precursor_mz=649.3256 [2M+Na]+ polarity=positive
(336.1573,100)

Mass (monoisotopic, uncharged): 313.1678. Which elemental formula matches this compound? C19H23NO3. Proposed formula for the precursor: C38H46N2NaO6+. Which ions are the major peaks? 336.1573 C19H23NNaO3+. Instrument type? Bruker timsTOF Pro 2. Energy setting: stepped 20/40/60 eV. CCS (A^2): 274.7.
